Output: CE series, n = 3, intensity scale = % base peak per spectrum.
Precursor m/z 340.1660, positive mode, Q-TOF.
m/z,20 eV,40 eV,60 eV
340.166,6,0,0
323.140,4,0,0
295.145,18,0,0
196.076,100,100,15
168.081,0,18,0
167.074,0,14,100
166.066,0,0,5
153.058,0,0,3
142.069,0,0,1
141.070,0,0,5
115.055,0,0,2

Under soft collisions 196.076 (C13H10NO+) leads; under hard collisions 167.074 (C12H9N+) leads.
Q: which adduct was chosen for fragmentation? [M+H]+. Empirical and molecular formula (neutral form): C19H21N3O3. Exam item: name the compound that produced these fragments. (2S,4S)-4-methoxy-1-[2-methyl-3-(pyridin-2-yl)benzoyl]pyrrolidine-2-carboxamide. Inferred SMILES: COC1CC(C(N)=O)N(C(=O)c2cccc(-c3ccccn3)c2C)C1.
